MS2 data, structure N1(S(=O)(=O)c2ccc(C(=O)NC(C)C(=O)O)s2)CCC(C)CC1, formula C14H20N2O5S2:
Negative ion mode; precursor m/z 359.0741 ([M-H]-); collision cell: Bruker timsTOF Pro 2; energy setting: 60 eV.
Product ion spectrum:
STRONG [over 30%]	63.963 [O2S-]; 80.981 [C4HS-]; 107.968 [C5OS-]; 152.018 [C7H6NOS-]
MEDIUM [5 to 30%]	64.971 [HO2S-]; 97.984; 109.012; 162.060 [C6H12NO2S-]
